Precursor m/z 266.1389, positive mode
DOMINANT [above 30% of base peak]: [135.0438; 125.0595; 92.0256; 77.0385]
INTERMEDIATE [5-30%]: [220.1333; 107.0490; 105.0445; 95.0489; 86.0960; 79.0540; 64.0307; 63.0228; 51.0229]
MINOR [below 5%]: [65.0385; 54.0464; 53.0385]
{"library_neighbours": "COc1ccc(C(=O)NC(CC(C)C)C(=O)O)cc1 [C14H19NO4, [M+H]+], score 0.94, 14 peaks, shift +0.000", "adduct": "[M+H]+", "formula": "C14H19NO4", "precursor_ion": "C14H20NO4+", "fragments": "135.0438 C8H7O2+, 125.0595 C7H9O2+, 107.0490 C7H7O+, 92.0256 C6H4O+, 77.0385 C6H5+", "smiles": "COc1cccc(C(=O)NC(CC(C)C)C(=O)O)c1", "name": "N-(3-methoxybenzoyl)leucine", "instrument": "Orbitrap ID-X, MSn scans merged into one pseudo-MS2", "collision_energy": "stepped or merged NCE 20/30/40/60"}
